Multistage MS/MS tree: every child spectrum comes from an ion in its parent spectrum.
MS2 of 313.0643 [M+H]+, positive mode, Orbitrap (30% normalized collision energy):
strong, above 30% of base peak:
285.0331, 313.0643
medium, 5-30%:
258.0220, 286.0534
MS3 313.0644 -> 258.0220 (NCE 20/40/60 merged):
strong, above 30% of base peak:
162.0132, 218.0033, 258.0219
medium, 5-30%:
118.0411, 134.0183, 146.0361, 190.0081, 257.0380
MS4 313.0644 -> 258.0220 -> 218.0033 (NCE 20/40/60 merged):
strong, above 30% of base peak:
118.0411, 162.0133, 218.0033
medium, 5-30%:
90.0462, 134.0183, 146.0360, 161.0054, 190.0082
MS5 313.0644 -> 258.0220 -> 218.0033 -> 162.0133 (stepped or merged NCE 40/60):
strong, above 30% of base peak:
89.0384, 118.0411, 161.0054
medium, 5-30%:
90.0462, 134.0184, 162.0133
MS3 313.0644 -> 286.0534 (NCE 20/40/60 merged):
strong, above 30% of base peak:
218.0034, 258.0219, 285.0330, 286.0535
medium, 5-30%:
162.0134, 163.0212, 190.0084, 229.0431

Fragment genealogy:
C16H13N2O3S+ -(C3H5N)-> C13H8NO3S+ -(C2H2N)-> C11H6O3S+ -(C2O2)-> C9H6OS+
C16H13N2O3S+ -(CHN)-> C15H12NO3S+
{"formula": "C16H12N2O3S", "smiles": "CCOc1ccc2cc(-c3csc(CC#N)n3)c(=O)oc2c1"}
